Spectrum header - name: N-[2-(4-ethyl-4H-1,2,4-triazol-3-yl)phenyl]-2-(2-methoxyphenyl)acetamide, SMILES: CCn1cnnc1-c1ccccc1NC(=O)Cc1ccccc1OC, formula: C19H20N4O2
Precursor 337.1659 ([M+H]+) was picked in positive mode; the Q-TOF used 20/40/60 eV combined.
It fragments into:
ms2 <- data.frame(mass = c(91.054, 92.052, 119.061, 121.065, 134.072, 160.075, 161.083, 189.114, 337.166),
  i = c(110, 25, 95, 60, 50, 103, 289, 999, 58))
Ion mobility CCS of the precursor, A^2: 175.1
